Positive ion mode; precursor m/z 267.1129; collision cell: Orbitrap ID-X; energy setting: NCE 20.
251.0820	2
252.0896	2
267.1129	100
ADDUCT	[M+H]+
FORMULA	C16H14N2O2
CLASS	Benzenoids > Benzene and substituted derivatives
SMILES	COc1ccc(C=C(C#N)c2cccnc2)cc1OC
